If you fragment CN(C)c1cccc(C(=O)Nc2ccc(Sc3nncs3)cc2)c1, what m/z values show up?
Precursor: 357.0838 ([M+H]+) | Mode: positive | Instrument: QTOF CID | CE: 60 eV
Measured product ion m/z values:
|idx|m/z|I|assignment|
|---|---|---|---|
|1|120.081|100|C8H10N+|
|2|106.065|39|C7H8N+|
|3|77.039|32|C6H5+|
|4|79.055|27|C6H7+|
|5|105.057|23|C7H7N+|
|6|91.054|18|C7H7+|
|7|148.076|17|C9H10NO+|
|8|134.060|12|C8H8NO+|
|9|104.050|11|C7H6N+|
|10|93.070|7||
|11|105.045|7||
|12|92.062|6||
|13|103.055|6|C8H7+|
|14|118.066|6|C8H8N+|
|15|122.097|5|C8H12N+|
|16|92.050|5|C6H6N+|
|17|119.073|5|C8H9N+|
|18|79.029|4||
|19|145.077|3|C9H9N2+|
|20|80.049|3||
